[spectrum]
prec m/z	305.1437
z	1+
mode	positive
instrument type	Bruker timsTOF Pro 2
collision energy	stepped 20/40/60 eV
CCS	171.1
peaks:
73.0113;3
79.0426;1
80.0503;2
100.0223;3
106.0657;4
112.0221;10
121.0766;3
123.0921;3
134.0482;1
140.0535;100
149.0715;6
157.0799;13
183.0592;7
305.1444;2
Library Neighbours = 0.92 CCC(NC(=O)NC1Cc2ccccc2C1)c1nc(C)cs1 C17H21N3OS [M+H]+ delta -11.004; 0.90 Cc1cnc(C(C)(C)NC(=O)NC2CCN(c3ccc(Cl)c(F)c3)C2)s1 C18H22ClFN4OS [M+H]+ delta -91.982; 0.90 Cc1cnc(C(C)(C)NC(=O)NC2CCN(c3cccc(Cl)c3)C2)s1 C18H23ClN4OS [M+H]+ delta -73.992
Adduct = [M+H]+
Formula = C15H20N4OS
Groups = urea; pyridine; thiazole
Smiles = CCC(NC(=O)NC(C)c1ccncc1)c1nc(C)cs1
